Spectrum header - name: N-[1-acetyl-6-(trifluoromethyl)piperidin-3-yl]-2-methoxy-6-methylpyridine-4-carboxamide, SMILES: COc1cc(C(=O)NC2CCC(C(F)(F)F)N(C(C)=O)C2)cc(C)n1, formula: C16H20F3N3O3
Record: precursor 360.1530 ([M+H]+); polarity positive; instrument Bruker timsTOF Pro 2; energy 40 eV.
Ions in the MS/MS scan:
peaks = [
    (152.0687,100,"C6H9F3N+"),
    (150.0554,66,"C8H8NO2+"),
    (167.0821,43,"C8H11N2O2+"),
    (122.0605,23,"C7H8NO+"),
    (318.1433,10,"C14H19F3N3O2+"),
    (132.0625,6,"C6H8F2N+"),
    (149.0716,4),
    (135.0556,4,"C7H7N2O+")
]
CCS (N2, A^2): 181.4
